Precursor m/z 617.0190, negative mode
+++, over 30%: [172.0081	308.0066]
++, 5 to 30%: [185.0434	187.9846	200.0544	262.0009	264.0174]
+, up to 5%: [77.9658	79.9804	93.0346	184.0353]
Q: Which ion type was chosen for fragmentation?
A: [2M-H]-
Q: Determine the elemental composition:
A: C13H11NO4S2
Q: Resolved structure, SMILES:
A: NS(=O)(=O)c1ccc(Sc2ccccc2C(=O)O)cc1
Q: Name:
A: 2-[(4-sulfamoylphenyl)sulfanyl]benzoic acid
Q: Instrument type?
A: Bruker timsTOF Pro 2
Q: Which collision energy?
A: stepped 20/40/60 eV
Q: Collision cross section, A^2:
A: 223.5
